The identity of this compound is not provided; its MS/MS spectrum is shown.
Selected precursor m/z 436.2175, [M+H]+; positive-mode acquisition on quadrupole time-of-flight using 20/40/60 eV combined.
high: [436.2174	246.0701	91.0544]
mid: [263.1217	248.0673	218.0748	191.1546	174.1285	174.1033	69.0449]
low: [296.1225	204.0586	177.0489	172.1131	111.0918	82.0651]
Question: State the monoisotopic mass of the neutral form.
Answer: 435.2093
Question: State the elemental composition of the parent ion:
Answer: C24H30N5OS+
Question: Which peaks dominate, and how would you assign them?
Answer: 263.1217 C14H19N2OS+; 246.0701 C12H12N3OS+; 174.1285 C12H16N+; 174.1033 C10H12N3+; 91.0544 C7H7+
Question: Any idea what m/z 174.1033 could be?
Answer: C10H12N3+
Question: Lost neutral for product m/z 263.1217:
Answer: C10H11N3
Question: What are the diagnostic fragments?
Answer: 91.0544 = benzyl/tropylium
Question: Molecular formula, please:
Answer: C24H29N5OS
Question: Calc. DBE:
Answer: 13
Question: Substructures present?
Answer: amide; tertiary amine; thioether; benzene ring; piperidine
Question: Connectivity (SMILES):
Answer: Cc1ccc(-n2c(C)nnc2SCC(=O)NC2CCN(Cc3ccccc3)CC2)cc1
